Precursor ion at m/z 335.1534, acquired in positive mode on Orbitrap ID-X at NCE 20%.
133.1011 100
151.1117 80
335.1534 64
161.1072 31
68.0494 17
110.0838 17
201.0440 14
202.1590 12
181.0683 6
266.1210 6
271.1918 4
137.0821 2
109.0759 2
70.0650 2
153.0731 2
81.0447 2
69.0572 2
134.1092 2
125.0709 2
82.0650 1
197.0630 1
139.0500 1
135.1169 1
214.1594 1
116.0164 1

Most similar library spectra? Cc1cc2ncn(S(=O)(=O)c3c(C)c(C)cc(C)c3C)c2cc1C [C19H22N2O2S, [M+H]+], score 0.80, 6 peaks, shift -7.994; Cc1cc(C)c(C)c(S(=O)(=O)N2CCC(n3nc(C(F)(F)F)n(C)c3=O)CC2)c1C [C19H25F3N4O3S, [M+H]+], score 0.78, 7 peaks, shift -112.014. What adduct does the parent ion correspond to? [M+H]+. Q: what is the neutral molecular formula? C16H22N4O2S. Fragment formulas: 266.1210 C14H20NO2S+, 201.0440 C6H9N4O2S+, 181.0683 C10H13OS+, 133.1011 C10H13+, 68.0494 C4H6N+. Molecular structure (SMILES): Cc1cc(C)c(C)c(S(=O)(=O)N2CCC(n3ccnn3)C2)c1C.
